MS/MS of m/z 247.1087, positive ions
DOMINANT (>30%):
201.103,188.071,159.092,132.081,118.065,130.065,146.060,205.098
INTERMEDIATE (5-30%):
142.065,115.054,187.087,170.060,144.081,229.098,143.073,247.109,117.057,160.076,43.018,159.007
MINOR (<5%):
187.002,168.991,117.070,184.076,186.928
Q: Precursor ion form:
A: [M+H]+
Q: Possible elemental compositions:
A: C11H19O4P (-2.7 ppm), C5H16ClFN6O2 (+2.8 ppm), C13H14N2O3 (+4.0 ppm); 7 CHNOPSFCl formulas within 5 ppm
Q: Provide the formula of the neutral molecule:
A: C13H14N2O3
Q: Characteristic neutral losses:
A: CH2O2 (formic acid (or H2O + CO)) to 201.103
Q: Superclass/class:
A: Amino acids, peptides, and analogues
Q: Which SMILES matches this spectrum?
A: c1ccc2[nH]cc(CC(NC(C)=O)C(=O)O)c2c1
Q: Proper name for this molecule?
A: N-Acetyl-L-tryptophan
Q: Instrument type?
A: Orbitrap ID-X
Q: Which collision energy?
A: NCE 15/20/60 merged
